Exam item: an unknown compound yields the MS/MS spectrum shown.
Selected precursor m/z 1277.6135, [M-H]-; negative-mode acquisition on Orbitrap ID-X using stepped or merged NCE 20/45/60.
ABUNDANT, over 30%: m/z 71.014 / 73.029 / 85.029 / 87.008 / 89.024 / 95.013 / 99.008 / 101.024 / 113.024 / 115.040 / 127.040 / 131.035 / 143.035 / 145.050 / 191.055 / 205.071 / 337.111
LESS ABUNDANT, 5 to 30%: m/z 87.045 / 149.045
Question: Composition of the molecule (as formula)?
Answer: C61H98O28
Question: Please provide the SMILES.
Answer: CC(=O)OC1CC2(C)C3(C)CCC4C(C)(C)C(OC5OC(C(=O)O)C(O)C(OC6OC(CO)C(O)C(O)C6OC6OC(C)C(O)C(O)C6OC6OCC(O)(CO)C6O)C5OC5OC(CO)C(O)C(O)C5O)CCC4(C)C3CCC23OCC12CCC(C)(C)CC23
